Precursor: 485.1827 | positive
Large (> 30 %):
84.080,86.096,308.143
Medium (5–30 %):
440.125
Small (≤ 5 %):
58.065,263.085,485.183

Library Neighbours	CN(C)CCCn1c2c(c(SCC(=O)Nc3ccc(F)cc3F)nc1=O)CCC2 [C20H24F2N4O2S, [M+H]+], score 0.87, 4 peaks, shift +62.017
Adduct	[M+H]+
Candidate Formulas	C14H23F3N10O6 (0.0 ppm), C22H27F3N4O3S (-0.4 ppm), C24H25FN4O6 (-0.8 ppm), C18H30ClF5N2O5 (-1.9 ppm), C19H34ClFN4O3S2 (+1.9 ppm); 166 CHNOPSFCl formulas within 5 ppm
Formula	C22H27F3N4O3S
Precursor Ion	C22H28F3N4O3S+
Fragments	308.143 C15H22N3O2S+; 86.096 C5H12N+; 84.080 C5H10N+
Diagnostic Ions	58.065 = dimethyliminium
Rdbe	10
Smiles	CN(C)CCCn1c2c(c(SCC(=O)Nc3ccc(OC(F)(F)F)cc3)nc1=O)CCCC2
Instrument	Orbitrap ID-X
Collision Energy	30% (normalized)
